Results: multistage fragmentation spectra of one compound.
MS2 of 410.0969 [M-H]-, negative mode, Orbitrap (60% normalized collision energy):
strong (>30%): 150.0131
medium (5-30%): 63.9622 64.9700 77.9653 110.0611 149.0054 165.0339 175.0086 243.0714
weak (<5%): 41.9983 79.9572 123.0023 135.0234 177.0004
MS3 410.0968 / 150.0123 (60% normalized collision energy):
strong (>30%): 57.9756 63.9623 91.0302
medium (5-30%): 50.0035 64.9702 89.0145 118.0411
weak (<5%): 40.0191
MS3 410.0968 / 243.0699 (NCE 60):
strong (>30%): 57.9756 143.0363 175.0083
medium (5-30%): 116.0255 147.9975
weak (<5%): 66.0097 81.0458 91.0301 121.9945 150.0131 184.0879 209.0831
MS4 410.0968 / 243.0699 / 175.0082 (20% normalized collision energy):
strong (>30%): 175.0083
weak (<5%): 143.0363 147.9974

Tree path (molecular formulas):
C16H20N5O4S2-, minus C10H16N2O4S gives C6H4N3S-
1. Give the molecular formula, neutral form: C16H21N5O4S2
2. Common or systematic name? N-(2,1,3-BENZOTHIADIAZOL-4-YL)-1-(MORPHOLINE-4-SULFONYL)PIPERIDINE-4-CARBOXAMIDE
3. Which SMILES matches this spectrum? O=C(Nc1cccc2nsnc12)C1CCN(S(=O)(=O)N2CCOCC2)CC1
